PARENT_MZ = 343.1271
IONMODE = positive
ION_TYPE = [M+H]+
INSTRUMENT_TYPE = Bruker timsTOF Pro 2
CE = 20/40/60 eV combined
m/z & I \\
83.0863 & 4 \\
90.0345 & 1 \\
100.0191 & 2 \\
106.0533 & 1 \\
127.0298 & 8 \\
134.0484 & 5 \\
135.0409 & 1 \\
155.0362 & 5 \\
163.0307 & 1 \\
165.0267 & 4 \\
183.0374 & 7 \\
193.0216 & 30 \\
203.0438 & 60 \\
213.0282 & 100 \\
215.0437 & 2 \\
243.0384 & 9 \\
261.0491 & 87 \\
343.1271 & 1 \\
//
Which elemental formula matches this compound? C16H17F3N2O3. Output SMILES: O=C(COC1CCCCC1)Nc1cccc2oc(C(F)(F)F)nc12.
